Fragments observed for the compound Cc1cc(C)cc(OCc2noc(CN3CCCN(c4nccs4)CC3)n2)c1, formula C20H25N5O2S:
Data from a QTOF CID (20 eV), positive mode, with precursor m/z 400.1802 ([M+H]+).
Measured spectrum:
mz	INTENSITY	assignment
127.0325	3	C5H7N2S+
141.0485	3	C6H9N2S+
153.0484	4	C7H9N2S+
160.0759	2
196.0908	100	C9H14N3S+
198.0879	6
400.1811	94	C20H26N5O2S+
Ion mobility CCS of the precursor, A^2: 187.7
